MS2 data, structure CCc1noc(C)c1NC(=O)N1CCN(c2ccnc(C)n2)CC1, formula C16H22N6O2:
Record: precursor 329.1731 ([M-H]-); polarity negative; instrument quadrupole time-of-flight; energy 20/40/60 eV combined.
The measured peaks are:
98.025 24
108.057 31 C5H6N3-
122.073 74 C6H8N3-
134.073 7 C7H8N3-
152.060 34
177.115 100 C9H13N4-
274.131 15
329.173 17 C16H21N6O2-
